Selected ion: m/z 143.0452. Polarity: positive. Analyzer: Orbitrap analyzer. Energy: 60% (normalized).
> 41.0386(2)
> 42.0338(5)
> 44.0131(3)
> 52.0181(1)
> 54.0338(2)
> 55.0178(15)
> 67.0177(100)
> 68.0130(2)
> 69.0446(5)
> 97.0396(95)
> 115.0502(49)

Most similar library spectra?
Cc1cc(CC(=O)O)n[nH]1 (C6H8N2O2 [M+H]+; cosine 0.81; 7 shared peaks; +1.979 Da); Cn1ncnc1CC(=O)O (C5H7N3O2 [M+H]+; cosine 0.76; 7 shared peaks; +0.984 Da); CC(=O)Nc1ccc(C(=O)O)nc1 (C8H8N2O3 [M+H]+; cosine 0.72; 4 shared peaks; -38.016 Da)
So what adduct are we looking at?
[M+H]+
Molecule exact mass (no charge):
142.0378
Which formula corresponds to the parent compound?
C5H6N2O3
Identify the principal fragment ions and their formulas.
115.0502 C4H7N2O2+; 97.0396 C4H5N2O+; 67.0177 C4H3O+
Sum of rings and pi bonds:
4
Functional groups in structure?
carboxylic acid; lactam
Identified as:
2-(5-oxo-4,5-dihydro-1H-pyrazol-3-yl)acetic acid
Structure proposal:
O=C(O)CC1=NNC(=O)C1
